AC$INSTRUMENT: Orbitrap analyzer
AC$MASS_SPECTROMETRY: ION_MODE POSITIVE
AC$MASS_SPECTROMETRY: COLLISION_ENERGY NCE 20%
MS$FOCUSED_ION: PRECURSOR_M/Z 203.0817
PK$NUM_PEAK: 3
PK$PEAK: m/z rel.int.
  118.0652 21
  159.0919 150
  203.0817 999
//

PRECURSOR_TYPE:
[M+H]+
Formulas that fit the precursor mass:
C11H10N2O2 (+1.0 ppm), C6H13F3N2S (-3.6 ppm), C8H14ClF3 (+4.0 ppm); 4 CHNOPSFCl formulas within 5 ppm
What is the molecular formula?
C11H10N2O2
Loss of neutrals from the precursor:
CO2 (carbon dioxide) to 159.0919
Present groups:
carboxylic acid; benzene ring; pyrazole
Which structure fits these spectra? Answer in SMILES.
Cc1c(C(=O)O)cnn1-c1ccccc1
